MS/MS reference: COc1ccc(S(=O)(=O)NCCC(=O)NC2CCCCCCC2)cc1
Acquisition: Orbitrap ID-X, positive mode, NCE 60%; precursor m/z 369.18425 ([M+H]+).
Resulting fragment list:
55.05405,8 | 69.06961,38 | 95.04887,26 | 123.04382,36 | 125.05945,39 | 135.05507,45 | 155.01593,12 | 171.01098,100
